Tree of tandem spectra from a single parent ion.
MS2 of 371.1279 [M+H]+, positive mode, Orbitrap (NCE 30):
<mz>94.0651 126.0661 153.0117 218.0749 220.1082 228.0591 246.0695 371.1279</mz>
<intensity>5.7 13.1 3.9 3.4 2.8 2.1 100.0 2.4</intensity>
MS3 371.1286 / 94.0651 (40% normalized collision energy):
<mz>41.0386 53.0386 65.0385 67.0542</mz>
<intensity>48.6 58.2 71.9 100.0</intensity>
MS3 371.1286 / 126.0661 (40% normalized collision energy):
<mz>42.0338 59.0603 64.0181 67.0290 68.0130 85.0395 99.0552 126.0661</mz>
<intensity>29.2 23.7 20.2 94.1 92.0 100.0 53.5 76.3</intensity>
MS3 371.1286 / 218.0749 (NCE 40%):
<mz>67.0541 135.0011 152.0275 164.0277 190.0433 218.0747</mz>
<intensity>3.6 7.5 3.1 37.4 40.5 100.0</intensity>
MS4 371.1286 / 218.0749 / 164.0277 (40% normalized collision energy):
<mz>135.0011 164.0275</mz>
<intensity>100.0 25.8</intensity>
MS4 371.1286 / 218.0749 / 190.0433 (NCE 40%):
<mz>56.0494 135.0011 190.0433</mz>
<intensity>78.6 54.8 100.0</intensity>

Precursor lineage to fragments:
C17H19N6O2S+, minus C11H11N5O2S gives C6H8N+
C17H19N6O2S+, minus C12H11N3OS gives C5H8N3O+
C17H19N6O2S+, minus C6H7N3O2 gives C11H12N3S+, minus C4H6 gives C7H6N3S+
C17H19N6O2S+, minus C6H7N3O2 gives C11H12N3S+, minus C2H4 gives C9H8N3S+
Q: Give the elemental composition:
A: C17H18N6O2S
Q: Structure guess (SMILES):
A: COc1cc(NC(=O)C2CCCN(c3ncnc4sccc34)C2)ncn1
